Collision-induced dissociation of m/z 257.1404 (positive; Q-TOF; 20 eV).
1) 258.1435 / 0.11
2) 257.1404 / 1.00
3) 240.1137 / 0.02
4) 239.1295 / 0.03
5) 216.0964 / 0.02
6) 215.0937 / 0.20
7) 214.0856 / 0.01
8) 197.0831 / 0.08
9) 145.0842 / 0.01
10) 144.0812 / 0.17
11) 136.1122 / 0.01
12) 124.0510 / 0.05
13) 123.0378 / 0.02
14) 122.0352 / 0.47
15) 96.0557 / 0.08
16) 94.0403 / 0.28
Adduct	[M+H]+
Candidate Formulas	C11H17FN4O2 (-1.7 ppm), C14H16N4O (+2.8 ppm), C14H24S2 (+4.6 ppm), C11H22F2O2S (+8.8 ppm); 14 CHNOPSFCl formulas within 10 ppm
Formula	C14H16N4O
Groups	amide, benzene ring
Smiles	CC(C)c1ccccc1NC(=O)c1nccnc1N
Name	3-amino-N-[2-(propan-2-yl)phenyl]pyrazine-2-carboxamide
